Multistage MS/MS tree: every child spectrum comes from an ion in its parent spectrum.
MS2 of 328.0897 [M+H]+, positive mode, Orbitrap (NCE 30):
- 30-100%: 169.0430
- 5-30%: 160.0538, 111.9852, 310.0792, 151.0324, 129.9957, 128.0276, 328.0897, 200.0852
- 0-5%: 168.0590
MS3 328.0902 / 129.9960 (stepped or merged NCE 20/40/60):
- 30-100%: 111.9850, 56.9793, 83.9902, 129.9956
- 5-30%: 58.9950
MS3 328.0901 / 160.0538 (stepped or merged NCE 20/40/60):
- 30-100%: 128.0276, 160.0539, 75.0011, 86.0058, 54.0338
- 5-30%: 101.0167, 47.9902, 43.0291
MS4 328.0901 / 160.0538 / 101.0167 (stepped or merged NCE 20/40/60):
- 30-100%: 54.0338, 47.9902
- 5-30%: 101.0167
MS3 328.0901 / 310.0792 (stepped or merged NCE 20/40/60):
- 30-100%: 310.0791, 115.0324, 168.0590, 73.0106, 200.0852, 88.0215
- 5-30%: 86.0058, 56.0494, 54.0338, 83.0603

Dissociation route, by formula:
C12H18N5O2S2+, minus C7H8N2OS gives C5H10N3OS+, minus C2H5NO gives C3H5N2S+
C12H18N5O2S2+, minus H2O gives C12H16N5OS2+
{"formula": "C12H17N5O2S2", "smiles": "COCCc1nsc(NC(C)CNC(=O)c2ccsn2)n1"}
